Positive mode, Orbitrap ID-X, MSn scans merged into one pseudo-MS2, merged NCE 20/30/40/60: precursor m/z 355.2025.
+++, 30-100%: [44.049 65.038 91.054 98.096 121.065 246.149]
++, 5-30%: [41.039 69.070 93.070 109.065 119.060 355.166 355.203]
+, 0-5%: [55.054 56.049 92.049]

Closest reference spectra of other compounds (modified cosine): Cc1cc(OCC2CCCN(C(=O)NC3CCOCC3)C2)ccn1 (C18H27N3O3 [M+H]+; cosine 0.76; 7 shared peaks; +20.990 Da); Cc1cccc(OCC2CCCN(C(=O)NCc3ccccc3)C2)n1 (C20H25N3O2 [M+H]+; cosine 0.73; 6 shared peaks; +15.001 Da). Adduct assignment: [M+H]+. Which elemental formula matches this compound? C21H26N2O3. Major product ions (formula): 246.149 C15H20NO2+, 121.065 C8H9O+, 98.096 C6H12N+, 91.054 C7H7+, 69.070 C5H9+, 65.038 C5H5+, 44.049 C2H6N+, 41.039 C3H5+. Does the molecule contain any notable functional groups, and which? amide; methoxy; benzene ring; pyridine; piperidine. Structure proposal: COc1ccccc1CC(=O)N1CCCC(COc2cccc(C)n2)C1.
